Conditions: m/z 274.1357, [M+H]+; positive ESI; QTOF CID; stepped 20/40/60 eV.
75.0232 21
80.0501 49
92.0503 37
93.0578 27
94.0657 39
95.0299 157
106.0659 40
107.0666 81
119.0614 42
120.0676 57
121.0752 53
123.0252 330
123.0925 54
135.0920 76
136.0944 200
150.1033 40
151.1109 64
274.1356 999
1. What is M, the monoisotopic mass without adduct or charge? 273.1277
2. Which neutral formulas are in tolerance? C12H17F2N3O2 (-1.7 ppm), C15H16FN3O (+2.5 ppm), C13H21FNO2P (-3.6 ppm), C14H21ClFNO (-4.2 ppm); 16 CHNOPSFCl formulas within 10 ppm
3. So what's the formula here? C15H16FN3O
4. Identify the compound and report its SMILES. n1ccc(CNC(=O)c2ccc(F)cc2)cc1N(C)C
